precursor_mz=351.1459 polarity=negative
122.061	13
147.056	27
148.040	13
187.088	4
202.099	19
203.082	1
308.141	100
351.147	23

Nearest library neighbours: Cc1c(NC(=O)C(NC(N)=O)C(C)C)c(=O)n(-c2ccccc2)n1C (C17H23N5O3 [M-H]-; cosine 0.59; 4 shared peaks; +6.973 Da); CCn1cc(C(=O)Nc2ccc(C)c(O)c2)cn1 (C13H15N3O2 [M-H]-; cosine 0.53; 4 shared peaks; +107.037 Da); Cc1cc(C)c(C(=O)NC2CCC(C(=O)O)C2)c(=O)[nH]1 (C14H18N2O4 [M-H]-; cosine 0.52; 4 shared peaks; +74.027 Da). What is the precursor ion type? [M-H]-. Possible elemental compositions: C19H20N4O3 (-1.0 ppm), C12H25FN6OS2 (+4.7 ppm), C8H23ClF2N8O3 (-5.1 ppm); 60 CHNOPSFCl formulas within 10 ppm. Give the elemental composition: C19H20N4O3. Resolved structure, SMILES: Cc1ccc2oc(NCC(O)CNc3nc4cc(C)ccc4o3)nc2c1. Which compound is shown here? 1,3-bis[(5-methyl-1,3-benzoxazol-2-yl)amino]propan-2-ol. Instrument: Bruker timsTOF Pro 2. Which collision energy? 20 eV. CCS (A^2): 192.2.
